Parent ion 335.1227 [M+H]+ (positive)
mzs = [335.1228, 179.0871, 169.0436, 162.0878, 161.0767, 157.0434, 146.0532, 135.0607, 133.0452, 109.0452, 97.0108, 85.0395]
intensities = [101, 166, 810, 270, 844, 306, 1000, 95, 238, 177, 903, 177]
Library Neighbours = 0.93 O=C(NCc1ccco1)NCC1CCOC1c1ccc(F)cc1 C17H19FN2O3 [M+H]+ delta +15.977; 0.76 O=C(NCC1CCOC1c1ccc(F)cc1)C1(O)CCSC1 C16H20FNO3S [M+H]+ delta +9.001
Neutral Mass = 334.1151
Candidate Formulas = C17H19FN2O2S (+0.9 ppm), C12H20ClFN6S (+3.4 ppm), C12H22N4O3S2 (+6.3 ppm), C15H18F4N2S (+8.2 ppm); 74 CHNOPSFCl formulas within 10 ppm
Formula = C17H19FN2O2S
Fragments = 161.0767 C11H10F+, 157.0434 C6H9N2OS+, 146.0532 C10H7F+, 133.0452 C9H6F+, 97.0108 C5H5S+
Name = 3-{[(2R,3S)-2-(4-fluorophenyl)oxolan-3-yl]methyl}-1-[(thiophen-3-yl)methyl]urea
Smiles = O=C(NCc1ccsc1)NCC1CCOC1c1ccc(F)cc1
Instrument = Bruker timsTOF Pro 2
Collision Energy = stepped 20/40/60 eV
Ccs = 179.4
